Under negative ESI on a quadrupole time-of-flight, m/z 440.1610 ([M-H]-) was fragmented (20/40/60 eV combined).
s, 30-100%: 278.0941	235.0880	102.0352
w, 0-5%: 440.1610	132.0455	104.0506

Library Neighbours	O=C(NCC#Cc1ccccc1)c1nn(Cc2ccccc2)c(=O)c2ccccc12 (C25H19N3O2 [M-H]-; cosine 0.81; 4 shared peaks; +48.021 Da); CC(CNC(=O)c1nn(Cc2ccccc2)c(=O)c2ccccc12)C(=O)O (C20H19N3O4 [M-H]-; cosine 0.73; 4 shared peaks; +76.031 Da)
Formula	C26H23N3O4
Precursor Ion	C26H22N3O4-
Smiles	Cc1ccc(C(CNC(=O)c2nn(Cc3ccccc3)c(=O)c3ccccc23)C(=O)O)cc1
Name	3-[(3-benzyl-4-oxo-3,4-dihydrophthalazin-1-yl)formamido]-2-(4-methylphenyl)propanoic acid
